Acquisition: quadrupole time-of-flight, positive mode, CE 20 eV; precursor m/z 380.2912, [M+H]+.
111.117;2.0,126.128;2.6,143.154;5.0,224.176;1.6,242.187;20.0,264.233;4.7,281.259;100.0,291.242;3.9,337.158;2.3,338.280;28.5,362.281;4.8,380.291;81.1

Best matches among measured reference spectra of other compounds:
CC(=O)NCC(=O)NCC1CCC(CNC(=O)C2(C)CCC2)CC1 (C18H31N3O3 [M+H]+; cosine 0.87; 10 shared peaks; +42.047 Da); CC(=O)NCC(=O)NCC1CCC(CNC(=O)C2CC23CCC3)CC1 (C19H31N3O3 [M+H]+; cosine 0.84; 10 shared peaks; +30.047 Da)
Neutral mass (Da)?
379.2835
Candidate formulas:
C21H37N3O3 (+1.1 ppm), C19H39F2N3S (+1.7 ppm), C14H34FN9O2 (+5.2 ppm), C19H34FN7 (-5.4 ppm); 18 CHNOPSFCl formulas within 10 ppm
Which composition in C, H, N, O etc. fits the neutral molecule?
C21H37N3O3
Sum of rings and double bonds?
5
Any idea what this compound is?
3-tert-butyl-N-{[(1r,4r)-4-[(2-acetamidoacetamido)methyl]cyclohexyl]methyl}cyclobutane-1-carboxamide
Tentative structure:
CC(=O)NCC(=O)NCC1CCC(CNC(=O)C2CC(C(C)(C)C)C2)CC1
